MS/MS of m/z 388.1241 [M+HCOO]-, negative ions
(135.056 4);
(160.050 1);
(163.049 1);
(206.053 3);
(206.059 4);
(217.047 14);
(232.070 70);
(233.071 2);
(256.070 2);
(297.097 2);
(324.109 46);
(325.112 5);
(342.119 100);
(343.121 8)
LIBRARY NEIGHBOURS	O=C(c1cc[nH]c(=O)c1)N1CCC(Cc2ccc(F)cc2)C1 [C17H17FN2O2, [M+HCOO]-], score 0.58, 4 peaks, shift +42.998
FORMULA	C14H16F3N5O2
PRECURSOR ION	C15H17F3N5O4-
RDBE	8
SMILES	n1(CC)cc(C(=O)NC2CC(O)C2n2cccn2)c(C(F)(F)F)n1
INSTRUMENT	Bruker timsTOF Pro 2
COLLISION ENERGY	20 eV
CCS	182.1
